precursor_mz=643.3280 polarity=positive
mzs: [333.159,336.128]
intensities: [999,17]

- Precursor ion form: [2M+Na]+
- Which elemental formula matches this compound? C16H23FN2O3
- Anyone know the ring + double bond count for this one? 6
- MS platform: Bruker timsTOF Pro 2
- CE: 20 eV
- Collision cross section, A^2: 249.3
